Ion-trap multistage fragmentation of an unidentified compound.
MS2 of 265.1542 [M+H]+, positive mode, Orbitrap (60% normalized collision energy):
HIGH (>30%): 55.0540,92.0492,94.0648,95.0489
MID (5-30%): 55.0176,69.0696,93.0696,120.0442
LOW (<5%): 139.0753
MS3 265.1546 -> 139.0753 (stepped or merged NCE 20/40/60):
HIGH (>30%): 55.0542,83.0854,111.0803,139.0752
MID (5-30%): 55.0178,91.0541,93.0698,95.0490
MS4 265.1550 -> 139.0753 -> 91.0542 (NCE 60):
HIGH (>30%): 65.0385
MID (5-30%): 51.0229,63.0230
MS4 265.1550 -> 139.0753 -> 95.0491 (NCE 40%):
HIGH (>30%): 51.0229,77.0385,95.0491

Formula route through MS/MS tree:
C14H21N2O3+ -(C6H10N2O)-> C8H11O2+ -(CH4O2)-> C7H7+
C14H21N2O3+ -(C6H10N2O)-> C8H11O2+ -(C2H4O)-> C6H7O+
formula: C14H20N2O3
class: Benzenoids / Benzene and substituted derivatives
name: Vorinostat
smiles: O=C(CCCCCCC(=O)Nc1ccccc1)NO
